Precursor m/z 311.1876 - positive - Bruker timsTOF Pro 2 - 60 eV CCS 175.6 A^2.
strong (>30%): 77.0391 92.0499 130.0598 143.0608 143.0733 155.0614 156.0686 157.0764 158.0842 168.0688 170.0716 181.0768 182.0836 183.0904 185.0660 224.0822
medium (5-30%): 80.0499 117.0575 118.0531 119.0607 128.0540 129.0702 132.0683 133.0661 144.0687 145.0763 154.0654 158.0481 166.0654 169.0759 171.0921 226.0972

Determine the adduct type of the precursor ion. [M+H]+. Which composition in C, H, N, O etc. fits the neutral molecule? C18H22N4O. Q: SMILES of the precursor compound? CCN(C(=O)Nc1c2c(nn1-c1ccccc1)CCC2)C1CC1.
